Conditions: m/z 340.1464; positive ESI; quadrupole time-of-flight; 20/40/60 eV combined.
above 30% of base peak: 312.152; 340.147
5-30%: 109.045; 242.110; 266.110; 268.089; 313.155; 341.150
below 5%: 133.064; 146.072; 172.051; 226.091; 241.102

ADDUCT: [M+H]+
CANDIDATE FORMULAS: C19H18FN3O2 (+2.4 ppm), C9H19F2N9OS (-3.0 ppm), C15H24ClF2NO3 (-6.4 ppm); 51 CHNOPSFCl formulas within 10 ppm
FORMULA: C19H18FN3O2
PRECURSOR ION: C19H19FN3O2+
FRAGMENTS: 312.152 C18H19FN3O+; 242.110 C14H13FN3+; 109.045 C7H6F+
SMILES: O=C(Nc1ccc2[nH]c(Cc3ccccc3F)nc2c1)C1CCCO1
NAME: (2S)-N-{2-[(2-fluorophenyl)methyl]-1H-1,3-benzodiazol-5-yl}oxolane-2-carboxamide
